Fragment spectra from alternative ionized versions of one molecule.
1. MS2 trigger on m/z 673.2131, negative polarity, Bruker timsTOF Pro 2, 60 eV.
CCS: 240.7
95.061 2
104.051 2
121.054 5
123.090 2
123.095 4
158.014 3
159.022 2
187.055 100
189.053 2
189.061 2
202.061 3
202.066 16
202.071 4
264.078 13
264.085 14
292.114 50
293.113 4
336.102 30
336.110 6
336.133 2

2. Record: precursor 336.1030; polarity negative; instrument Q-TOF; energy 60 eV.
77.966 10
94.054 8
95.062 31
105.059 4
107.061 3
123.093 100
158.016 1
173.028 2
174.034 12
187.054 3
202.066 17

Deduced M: 337.1102 from 673.2131 as [2M-H]-, 337.1103 from 336.1030 as [M-H]-.
1. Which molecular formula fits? C15H19N3O4S
2. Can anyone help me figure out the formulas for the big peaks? from the [2M-H]- precursor, 336.102 C15H18N3O4S-, 202.066 C7H12N3O2S-, 187.055 C7H11N2O2S-
3. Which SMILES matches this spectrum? CCn1nc(C)c(S(=O)(=O)Nc2cccc(C(=O)O)c2C)c1C
